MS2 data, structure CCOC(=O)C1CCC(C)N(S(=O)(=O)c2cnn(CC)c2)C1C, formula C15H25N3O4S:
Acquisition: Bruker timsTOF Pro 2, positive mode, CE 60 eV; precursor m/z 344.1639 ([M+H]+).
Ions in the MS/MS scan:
Ion m/z,relative abundance,Annotation
67.0297,15,C3H3N2+
70.0653,19,C4H8N+
84.0811,16,C5H10N+
95.0610,18,C5H7N2+
95.0864,22,C7H11+
111.0562,19,
130.9917,27,C3H3N2O2S+
159.0231,100,
